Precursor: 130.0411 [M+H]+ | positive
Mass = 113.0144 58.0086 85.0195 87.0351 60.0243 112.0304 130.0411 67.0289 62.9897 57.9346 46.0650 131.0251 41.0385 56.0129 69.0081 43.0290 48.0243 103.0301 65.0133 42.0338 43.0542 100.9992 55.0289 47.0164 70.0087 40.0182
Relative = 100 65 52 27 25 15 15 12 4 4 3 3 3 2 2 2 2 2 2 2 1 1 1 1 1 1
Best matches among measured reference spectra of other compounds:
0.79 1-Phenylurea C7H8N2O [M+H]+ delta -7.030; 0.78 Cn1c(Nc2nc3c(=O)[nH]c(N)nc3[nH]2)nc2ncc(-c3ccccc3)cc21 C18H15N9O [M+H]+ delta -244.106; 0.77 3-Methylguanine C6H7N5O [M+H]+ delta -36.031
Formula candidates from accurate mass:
C4H4FN3O (-0.1 ppm)
What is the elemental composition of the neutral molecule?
C4H4FN3O
Based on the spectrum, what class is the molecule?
Organoheterocyclic compounds > Diazines > Pyrimidines and pyrimidine derivatives
In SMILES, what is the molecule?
Nc1[nH]c(=O)ncc1F
What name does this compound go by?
5-Fluorocytosine
Instrument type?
Orbitrap ID-X
Which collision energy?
60% (normalized)
